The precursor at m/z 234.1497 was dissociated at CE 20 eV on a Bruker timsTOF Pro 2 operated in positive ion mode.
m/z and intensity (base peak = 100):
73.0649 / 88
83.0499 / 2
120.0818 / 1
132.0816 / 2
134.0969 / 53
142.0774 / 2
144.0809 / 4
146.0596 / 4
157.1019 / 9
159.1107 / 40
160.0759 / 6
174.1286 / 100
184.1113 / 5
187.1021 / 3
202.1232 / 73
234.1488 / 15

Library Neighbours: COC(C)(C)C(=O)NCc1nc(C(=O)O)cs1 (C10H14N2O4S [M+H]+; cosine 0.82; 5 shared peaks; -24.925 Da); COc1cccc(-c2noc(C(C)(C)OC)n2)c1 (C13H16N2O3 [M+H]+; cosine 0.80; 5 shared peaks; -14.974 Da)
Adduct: [M+H-H2O]+
Candidate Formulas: C7H21N7OS (+0.6 ppm), C11H22FNO4 (-1.2 ppm), C14H21NO3 (+3.4 ppm), C12H23F2NS (+4.2 ppm); 8 CHNOPSFCl formulas within 10 ppm
Formula: C14H21NO3
Precursor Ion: C14H20NO2+
Neutral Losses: CH4O (methanol) to 202.1232
Rdbe: 5
Smiles: COC(C)(C)C(=O)Nc1cc(CO)c(C)cc1C
